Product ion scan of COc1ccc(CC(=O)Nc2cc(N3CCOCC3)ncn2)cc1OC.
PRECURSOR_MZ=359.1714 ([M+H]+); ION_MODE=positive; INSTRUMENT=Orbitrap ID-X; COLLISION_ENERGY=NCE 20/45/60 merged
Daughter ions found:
30-100%:
151.075 [C9H11O2+],181.108 [C8H13N4O+],359.171 [C18H23N4O4+]
0-5%:
137.071,137.082 [C6H9N4+],207.088 [C9H11N4O2+]
